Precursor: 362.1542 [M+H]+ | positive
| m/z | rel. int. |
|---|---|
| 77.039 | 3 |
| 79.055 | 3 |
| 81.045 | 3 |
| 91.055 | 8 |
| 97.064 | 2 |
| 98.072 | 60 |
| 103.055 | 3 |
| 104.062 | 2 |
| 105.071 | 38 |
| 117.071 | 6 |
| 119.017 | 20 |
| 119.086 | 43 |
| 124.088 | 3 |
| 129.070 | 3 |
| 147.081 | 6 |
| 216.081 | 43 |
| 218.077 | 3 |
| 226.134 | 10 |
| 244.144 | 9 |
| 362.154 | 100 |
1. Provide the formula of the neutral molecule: C18H23N3O3S
2. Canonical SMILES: c1cc(C)cc(CCC(=O)Nc2cc(C)nn2C2CCS(=O)(=O)C2)c1
3. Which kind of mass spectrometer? Bruker timsTOF Pro 2
4. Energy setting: stepped 20/40/60 eV
5. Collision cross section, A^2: 181.2
